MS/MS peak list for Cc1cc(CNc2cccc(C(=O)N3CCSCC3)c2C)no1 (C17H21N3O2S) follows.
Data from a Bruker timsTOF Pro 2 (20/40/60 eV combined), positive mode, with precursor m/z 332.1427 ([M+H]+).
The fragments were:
97.053 46 C5H7NO+
104.050 51 C7H6N+
118.065 77 C8H8N+
157.076 161 C10H9N2+
158.084 201 C10H10N2+
173.108 42 C11H13N2+
183.092 51 C12H11N2+
201.103 82 C12H13N2O+
229.098 999 C13H13N2O2+
332.143 64 C17H22N3O2S+
Collision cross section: 179.2
